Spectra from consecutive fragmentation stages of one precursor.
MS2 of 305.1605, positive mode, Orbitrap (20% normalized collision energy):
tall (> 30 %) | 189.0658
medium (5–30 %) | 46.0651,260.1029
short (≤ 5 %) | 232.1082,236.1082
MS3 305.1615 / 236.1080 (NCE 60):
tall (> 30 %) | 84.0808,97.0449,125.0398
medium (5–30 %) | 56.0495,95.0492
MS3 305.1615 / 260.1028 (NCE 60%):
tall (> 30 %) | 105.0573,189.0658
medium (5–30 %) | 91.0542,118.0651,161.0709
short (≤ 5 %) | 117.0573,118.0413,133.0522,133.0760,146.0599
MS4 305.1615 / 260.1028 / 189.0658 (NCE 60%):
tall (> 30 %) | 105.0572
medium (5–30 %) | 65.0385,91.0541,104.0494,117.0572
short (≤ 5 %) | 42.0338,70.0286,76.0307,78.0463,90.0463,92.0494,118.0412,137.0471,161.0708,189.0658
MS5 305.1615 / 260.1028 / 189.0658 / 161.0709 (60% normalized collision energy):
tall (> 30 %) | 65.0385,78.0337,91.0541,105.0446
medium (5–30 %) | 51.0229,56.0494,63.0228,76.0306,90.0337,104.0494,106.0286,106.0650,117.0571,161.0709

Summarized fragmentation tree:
C15H21N4O3+, minus C2H7N gives C13H14N3O3+, minus C3H5NO gives C10H9N2O2+, minus CO gives C9H9N2O+
{"adduct": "[M+H]+", "formula": "C15H20N4O3", "smiles": "N(C(=O)c1ccc(N2CCNC2=O)cc1)C(C)C(=O)N(C)C"}
